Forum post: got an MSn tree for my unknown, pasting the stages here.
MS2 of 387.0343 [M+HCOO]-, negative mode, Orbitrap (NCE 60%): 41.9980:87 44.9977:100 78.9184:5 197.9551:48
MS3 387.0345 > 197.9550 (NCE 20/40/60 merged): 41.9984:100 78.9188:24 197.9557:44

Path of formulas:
C18H16BrN2O3- -(C11H11NO2)-> C7H5BrNO-
1. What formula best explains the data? C17H15BrN2O
2. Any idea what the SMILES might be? C(=O)(NCc1ccc2[nH]c(C)cc2c1)c1ccc(Br)cc1
3. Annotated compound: 4-bromo-N-[(2-methyl-1H-indol-5-yl)methyl]benzamide
